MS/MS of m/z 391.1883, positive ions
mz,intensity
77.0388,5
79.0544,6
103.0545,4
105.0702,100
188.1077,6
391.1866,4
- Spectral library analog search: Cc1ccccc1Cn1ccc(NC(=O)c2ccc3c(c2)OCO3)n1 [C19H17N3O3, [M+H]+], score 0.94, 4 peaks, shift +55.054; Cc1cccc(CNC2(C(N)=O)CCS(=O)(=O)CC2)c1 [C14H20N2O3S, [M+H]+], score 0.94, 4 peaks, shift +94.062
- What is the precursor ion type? [M+H]+
- Exact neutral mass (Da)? 390.1804
- What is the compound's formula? C21H22N6O2
- Annotated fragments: 188.1077 C12H14NO+; 105.0702 C8H9+; 79.0544 C6H7+
- Diagnostic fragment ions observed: 77.0388 = phenyl
- Functional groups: amide, lactam, benzene ring
- Structure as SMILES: Cc1ccc(CN2C(=O)CCC2C(=O)NCc2nnnn2-c2ccccc2)cc1
- MS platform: Bruker timsTOF Pro 2
- Which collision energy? 20/40/60 eV combined
- Collision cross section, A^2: 190.9
